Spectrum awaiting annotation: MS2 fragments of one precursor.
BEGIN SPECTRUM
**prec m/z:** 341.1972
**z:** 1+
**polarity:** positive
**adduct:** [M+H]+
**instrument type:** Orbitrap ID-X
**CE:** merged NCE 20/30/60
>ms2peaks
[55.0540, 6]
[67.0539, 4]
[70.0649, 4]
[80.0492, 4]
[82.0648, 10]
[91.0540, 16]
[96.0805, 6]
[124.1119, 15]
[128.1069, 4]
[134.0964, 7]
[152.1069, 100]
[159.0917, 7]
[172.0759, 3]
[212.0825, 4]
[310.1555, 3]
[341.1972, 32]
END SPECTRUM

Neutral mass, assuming [M+H]+: 341.1972 - 1.0073 = 340.1899 Da.
There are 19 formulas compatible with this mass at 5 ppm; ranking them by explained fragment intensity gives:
C19H24N4O2 0.0 ppm, 100%
C16H25FN4O3 -3.4 ppm, 98%
C17H29N2O3P -4.9 ppm, 98%
C12H21FN10O +4.5 ppm, 96%
C9H22F2N10O2 +1.2 ppm, 86%
Candidate C19H24N4O2 preferred (0.0 ppm, RDBE 10); candidates such as C16H25FN4O3 achieve the same coverage only with more heteroatom kinds.
Assigned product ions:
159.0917 C10H11N2+, loss of C9H14N2O2
152.1069 C9H14NO+, loss of C10H11N3O
134.0964 C9H12N+, loss of C10H13N3O2
124.1119 C8H14N+, loss of C11H11N3O2
91.0540 C7H7+, loss of C12H18N4O2
82.0648 C5H8N+, loss of C14H17N3O2
55.0540 C4H7+, loss of C15H18N4O2
Rough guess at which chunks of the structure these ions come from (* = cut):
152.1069 *C(=O)C1CCN(C2CC2)CC1
124.1119 *C1CCN(C2CC2)CC1
The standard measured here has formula C19H24N4O2 and structure CNC(=O)c1cc2cc(NC(=O)C3CCN(C4CC4)CC3)ccc2[nH]1.
